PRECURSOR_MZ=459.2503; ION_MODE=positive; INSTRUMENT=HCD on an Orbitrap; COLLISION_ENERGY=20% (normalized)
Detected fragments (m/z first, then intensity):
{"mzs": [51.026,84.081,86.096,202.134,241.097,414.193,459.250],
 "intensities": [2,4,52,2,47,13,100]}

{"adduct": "[M+H]+", "neutral_mass": "458.2430", "precursor_ion": "C26H31N6O2+", "fragments": "414.193 C24H24N5O2+, 241.097 C14H13N2O2+, 86.096 C5H12N+, 84.081 C5H10N+", "neutral_losses": "C2H7N (dimethylamine or ethylamine) to 414.193", "formula": "C26H30N6O2", "rdbe": "15", "groups": "amide; lactam; tertiary amine; benzene ring; indole; imidazole", "smiles": "CC1CCNC(=O)c2cc3ccc(C(=O)Nc4nc5ccccc5n4CCCN(C)C)cc3n21"}
